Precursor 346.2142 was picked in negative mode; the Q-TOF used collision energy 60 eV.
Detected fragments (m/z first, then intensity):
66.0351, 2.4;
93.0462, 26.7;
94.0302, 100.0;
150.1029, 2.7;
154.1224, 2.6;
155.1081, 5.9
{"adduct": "[M-H]-", "formula": "C19H29N3O3", "fragments": "94.0302 C5H4NO-, 93.0462 C5H5N2-", "groups": "amide, pyridine", "smiles": "CC(CNC(=O)C1CCC(C)(C)CC1)NC(=O)COc1cccnc1", "name": "N-[(2R)-1-[(4,4-dimethylcyclohexyl)formamido]propan-2-yl]-2-(pyridin-3-yloxy)acetamide"}
